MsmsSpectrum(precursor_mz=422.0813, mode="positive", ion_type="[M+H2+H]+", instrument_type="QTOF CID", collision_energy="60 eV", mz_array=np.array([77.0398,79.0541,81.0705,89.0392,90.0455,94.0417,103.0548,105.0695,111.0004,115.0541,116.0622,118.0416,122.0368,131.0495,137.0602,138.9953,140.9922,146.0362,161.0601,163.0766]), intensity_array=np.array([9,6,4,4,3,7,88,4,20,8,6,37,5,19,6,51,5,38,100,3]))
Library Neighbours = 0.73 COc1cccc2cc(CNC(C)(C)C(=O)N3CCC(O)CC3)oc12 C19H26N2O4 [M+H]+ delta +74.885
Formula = C20H18ClNO5S
Diagnostic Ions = 77.0398 = phenyl
Smiles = c12oc(CNC(=O)C3(S(=O)(=O)c4ccc(Cl)cc4)CC3)cc1cccc2OC
Name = 1-(4-chlorobenzenesulfonyl)-N-[(7-methoxy-1-benzofuran-2-yl)methyl]cyclopropane-1-carboxamide
